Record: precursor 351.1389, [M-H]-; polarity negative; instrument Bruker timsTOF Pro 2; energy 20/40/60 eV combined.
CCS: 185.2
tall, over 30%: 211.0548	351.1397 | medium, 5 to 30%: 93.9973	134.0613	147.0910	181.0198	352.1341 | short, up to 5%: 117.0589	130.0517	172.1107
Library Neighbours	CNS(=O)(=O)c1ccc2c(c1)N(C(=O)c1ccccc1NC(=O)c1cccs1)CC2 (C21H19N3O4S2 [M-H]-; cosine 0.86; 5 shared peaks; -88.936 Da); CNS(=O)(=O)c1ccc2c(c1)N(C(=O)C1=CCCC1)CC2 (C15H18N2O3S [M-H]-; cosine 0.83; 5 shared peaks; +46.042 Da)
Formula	C17H24N2O4S
Precursor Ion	C17H23N2O4S-
Fragments	211.0548 C9H11N2O2S-, 181.0198 C8H7NO2S-, 134.0613 C8H8NO-, 93.9973 CH4NO2S-
Smiles	CNS(=O)(=O)c1ccc2c(c1)N(C(=O)C1OCCC1C(C)C)CC2
